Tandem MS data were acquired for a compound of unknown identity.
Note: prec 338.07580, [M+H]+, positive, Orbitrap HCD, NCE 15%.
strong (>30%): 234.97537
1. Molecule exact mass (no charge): 337.0677
2. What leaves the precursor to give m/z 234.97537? C5H13NO
3. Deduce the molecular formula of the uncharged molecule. C16H20BrNO2
4. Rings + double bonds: 7
5. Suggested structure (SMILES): CCOCCCNCc1ccc(-c2ccc(Br)cc2)o1
